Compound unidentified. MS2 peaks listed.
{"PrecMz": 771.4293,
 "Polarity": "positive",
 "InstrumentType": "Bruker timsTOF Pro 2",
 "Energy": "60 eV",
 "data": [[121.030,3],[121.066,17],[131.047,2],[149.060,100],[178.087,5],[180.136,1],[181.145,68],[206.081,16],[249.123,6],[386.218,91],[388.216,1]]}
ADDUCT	[2M+H]+
FORMULA	C20H27N5O3
SMILES	CCOc1ccccc1C(=O)NCC(=O)N1CCn2c(C(C)C)nnc2C1C
